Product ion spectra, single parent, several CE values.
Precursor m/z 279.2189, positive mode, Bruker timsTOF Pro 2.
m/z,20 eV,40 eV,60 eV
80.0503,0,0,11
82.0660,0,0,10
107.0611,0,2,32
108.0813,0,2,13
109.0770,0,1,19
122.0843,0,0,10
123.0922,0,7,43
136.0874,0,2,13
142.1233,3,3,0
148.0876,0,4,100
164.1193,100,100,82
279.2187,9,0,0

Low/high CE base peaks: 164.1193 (C9H14N3+) / 148.0876 (C8H10N3+).
Adduct: [M+H]+
Fragments: 164.1193 C9H14N3+; 148.0876 C8H10N3+; 136.0874 C7H10N3+; 123.0922 C7H11N2+; 109.0770 C6H9N2+; 108.0813 C7H10N+; 107.0611 C6H7N2+; 80.0503 C5H6N+
Formula: C15H26N4O
Smiles: Cc1cc(C)nc(N(C)CCN2CCOC(C)(C)C2)n1
